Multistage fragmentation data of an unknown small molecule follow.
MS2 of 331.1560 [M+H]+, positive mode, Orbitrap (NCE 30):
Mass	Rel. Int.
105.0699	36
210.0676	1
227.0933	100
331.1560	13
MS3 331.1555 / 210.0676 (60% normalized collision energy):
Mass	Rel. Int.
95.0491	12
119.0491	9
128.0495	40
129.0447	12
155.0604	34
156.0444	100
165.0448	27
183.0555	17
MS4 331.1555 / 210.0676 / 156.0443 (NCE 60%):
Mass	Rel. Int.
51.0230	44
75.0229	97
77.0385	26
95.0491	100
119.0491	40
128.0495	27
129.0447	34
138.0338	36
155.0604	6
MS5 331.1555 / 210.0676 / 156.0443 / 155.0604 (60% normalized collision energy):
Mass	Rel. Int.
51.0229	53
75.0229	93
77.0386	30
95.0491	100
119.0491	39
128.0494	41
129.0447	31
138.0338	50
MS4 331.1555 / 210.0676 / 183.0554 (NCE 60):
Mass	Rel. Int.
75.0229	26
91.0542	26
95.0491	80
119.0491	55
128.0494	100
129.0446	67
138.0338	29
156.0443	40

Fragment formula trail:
C20H19N4O+, minus C8H11N gives C12H8N3O+, minus C2H2N2 gives C10H6NO+
C20H19N4O+, minus C8H11N gives C12H8N3O+, minus CHN gives C11H7N2O+
Elemental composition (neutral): C20H18N4O
Chemical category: Organoheterocyclic compounds > Pyrroles > Substituted pyrroles
Translate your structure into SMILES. CC(Nc1ncnc2[nH]c(-c3ccc(O)cc3)cc12)c1ccccc1
